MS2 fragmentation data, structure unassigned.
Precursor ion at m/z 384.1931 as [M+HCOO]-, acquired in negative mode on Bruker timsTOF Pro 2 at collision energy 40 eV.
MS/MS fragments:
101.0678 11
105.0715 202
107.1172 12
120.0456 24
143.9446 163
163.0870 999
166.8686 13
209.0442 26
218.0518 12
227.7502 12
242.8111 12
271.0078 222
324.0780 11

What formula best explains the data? C20H25N3O2
functional_groups: amide, urea, benzene ring
Resolved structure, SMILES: CCc1ccc(C(C)NC(=O)N(C)Cc2cccc(C(N)=O)c2)cc1
